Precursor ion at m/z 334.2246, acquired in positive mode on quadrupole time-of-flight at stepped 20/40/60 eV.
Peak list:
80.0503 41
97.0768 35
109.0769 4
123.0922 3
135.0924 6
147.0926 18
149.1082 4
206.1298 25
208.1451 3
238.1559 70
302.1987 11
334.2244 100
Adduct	[M+H]+
Neutral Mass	333.2165
Precursor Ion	C17H28N5O2+
Fragments	302.1987 C16H24N5O+; 238.1559 C12H20N3O2+; 206.1298 C11H16N3O+; 147.0926 C9H11N2+; 135.0924 C8H11N2+; 109.0769 C6H9N2+; 97.0768 C5H9N2+; 80.0503 C5H6N+
Neutral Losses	CH4O (methanol) to 302.1987
Formula	C17H27N5O2
Rdbe	7
Groups	amide, methoxy, tertiary amine, nitrile, pyrrolidine, imidazole
Smiles	C(CC#N)N(CC)C(=O)CN1CC(OC)CC1c1nc(C)c(C)[nH]1
Name	N-(2-cyanoethyl)-2-[(2S,4R)-2-(4,5-dimethyl-1H-imidazol-2-yl)-4-methoxypyrrolidin-1-yl]-N-ethylacetamide
